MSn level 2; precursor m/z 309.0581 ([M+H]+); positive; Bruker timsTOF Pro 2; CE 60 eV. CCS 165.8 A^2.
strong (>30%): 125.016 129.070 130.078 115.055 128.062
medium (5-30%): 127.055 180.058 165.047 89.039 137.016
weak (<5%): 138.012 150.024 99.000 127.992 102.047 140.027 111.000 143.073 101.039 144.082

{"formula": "C13H13ClN4OS", "groups": "urea, benzene ring, pyrrolidine, aryl chloride", "smiles": "O=C(Nc1cnns1)N1CCCC1c1ccccc1Cl"}
